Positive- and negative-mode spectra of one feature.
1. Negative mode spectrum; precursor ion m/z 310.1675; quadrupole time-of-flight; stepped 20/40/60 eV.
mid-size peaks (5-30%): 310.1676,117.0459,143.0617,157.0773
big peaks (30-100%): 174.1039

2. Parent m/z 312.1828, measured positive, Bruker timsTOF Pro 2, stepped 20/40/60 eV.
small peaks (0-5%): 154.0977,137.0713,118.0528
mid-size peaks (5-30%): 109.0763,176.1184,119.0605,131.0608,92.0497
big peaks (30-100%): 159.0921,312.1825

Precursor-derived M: 311.1748 from 310.1675 as [M-H]-; 311.1755 from 312.1828 as [M+H]+.
FORMULA: C17H21N5O
FRAGMENTS: from the [M-H]- precursor, 174.1039 C10H12N3-, 157.0773 C10H9N2-, 143.0617 C9H7N2-, 117.0459 C7H5N2-
SMILES: CCC(NC(=O)Cc1c(C)n[nH]c1C)c1nc2ccccc2[nH]1
NAME: N-[1-(1H-1,3-benzodiazol-2-yl)propyl]-2-(3,5-dimethyl-1H-pyrazol-4-yl)acetamide
